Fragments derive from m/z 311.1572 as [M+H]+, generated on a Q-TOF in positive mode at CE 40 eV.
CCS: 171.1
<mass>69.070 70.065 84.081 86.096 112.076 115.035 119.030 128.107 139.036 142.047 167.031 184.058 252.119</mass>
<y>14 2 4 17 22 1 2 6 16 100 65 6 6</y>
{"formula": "C16H20F2N2O2", "smiles": "CC(=O)NC(CC(=O)N1CCCC1C)c1ccc(F)cc1F"}
